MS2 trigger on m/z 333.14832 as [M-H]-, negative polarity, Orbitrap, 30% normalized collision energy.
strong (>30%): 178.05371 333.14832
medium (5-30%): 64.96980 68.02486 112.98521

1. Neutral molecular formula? C14H26N2O5S
2. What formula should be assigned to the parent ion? C14H25N2O5S-
3. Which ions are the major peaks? 178.05371 C6H12NO3S-, 64.96980 HO2S-
4. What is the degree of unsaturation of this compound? 3
5. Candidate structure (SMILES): CC1(C)CCN(S(=O)(=O)N2CCOC(C)(C)C2)C(C(=O)O)C1
